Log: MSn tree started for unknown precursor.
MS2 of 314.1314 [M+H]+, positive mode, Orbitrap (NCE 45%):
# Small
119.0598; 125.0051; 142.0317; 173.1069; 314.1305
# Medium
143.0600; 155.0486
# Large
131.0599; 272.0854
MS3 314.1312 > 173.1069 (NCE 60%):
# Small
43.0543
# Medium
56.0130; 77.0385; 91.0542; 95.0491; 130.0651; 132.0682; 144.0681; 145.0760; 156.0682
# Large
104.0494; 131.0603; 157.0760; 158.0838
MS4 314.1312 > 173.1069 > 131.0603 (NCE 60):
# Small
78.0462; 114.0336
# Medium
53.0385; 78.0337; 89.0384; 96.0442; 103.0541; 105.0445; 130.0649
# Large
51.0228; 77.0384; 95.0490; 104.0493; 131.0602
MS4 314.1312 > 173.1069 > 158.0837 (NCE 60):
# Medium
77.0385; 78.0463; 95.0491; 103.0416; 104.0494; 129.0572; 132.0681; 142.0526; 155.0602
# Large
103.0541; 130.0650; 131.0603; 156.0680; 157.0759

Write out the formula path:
C17H20N3OS+ -(C6H7NOS)-> C11H13N2+ -(C3H6)-> C8H7N2+
C17H20N3OS+ -(C6H7NOS)-> C11H13N2+ -(CH3)-> C10H10N2+
1. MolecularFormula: C17H19N3OS
2. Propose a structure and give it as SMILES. Cc1ccc(C(=O)NCc2ccc3c(c2)ncn3C(C)C)s1
3. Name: 5-METHYL-N-{[1-(PROPAN-2-YL)-1H-1,3-BENZODIAZOL-5-YL]METHYL}THIOPHENE-2-CARBOXAMIDE
